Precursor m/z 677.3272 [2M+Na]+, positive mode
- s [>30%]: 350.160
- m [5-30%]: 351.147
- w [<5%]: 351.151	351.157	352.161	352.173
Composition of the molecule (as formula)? C17H21N5O2. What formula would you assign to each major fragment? 350.160 C17H21N5NaO2+. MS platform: Bruker timsTOF Pro 2. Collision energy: stepped 20/40/60 eV.
